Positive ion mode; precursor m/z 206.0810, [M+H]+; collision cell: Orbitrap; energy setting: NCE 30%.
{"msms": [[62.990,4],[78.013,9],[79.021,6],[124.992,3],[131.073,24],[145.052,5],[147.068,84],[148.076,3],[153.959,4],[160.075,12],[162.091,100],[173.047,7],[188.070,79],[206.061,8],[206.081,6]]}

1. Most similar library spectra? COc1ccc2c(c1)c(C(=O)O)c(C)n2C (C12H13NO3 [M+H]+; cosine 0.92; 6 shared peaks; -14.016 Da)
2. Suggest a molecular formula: C11H11NO3
3. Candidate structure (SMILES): COc1ccc2[nH]c(C)c(C(=O)O)c2c1
4. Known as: 5-Methoxy-2-methyl-1H-indole-3-carboxylic acid
